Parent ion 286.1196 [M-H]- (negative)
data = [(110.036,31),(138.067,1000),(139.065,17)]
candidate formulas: C15H17N3O3 (-0.4 ppm), C8H23ClN5O2P (-3.2 ppm), C9H23Cl2N5O (-3.8 ppm), C8H22FN5OS2 (+6.6 ppm), C8H22N3O6P (+7.9 ppm); 27 CHNOPSFCl formulas within 10 ppm
formula: C15H17N3O3
precursor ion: C15H16N3O3-
fragments: 138.067 C6H8N3O-, 110.036 C4H4N3O-
groups: carboxylic acid, amide, benzene ring, pyrazole
smiles: CCn1cc(C(=O)NCC(C(=O)O)c2ccccc2)cn1
instrument: Bruker timsTOF Pro 2
collision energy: 20 eV
ccs: 236.8
